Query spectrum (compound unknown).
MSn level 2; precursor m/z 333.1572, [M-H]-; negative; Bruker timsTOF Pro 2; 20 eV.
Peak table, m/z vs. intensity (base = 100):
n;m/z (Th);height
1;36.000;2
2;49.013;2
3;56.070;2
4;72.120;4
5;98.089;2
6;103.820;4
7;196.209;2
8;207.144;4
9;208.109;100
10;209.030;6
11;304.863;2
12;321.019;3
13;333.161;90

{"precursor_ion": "C16H21N4O4-", "fragments": "208.109 C10H14N3O2-", "formula": "C16H22N4O4", "groups": "amide, methoxy, pyrazole", "smiles": "COCc1nocc1CNC(=O)c1c2c(nn1C)C(C)OC(C)C2"}
